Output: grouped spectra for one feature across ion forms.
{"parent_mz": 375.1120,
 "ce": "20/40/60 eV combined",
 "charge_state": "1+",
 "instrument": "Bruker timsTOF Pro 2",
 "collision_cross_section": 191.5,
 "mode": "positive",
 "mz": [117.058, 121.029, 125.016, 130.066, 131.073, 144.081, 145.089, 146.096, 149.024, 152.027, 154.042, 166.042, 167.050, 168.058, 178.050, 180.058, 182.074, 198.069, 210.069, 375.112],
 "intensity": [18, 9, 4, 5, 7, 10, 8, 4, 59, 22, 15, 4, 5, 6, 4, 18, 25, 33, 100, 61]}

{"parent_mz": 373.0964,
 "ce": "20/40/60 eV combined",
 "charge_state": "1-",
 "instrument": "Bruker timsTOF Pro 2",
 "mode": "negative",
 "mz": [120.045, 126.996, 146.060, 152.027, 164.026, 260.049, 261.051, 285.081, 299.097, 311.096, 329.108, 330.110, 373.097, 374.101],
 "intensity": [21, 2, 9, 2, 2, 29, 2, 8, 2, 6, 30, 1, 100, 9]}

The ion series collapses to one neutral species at 374.1047 from 375.1120 as [M+H]+; 374.1037 from 373.0964 as [M-H]-.
Formula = C19H19ClN2O4
Fragments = from the [M-H]- precursor, 329.108 C18H18ClN2O2-, 285.081 C16H14ClN2O-, 260.049 C14H11ClNO2-, 146.060 C9H8NO-, 120.045 C7H6NO-
Smiles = O=C(O)c1ccc(C(=O)NCc2cc(Cl)ccc2N2CCOCC2)cc1
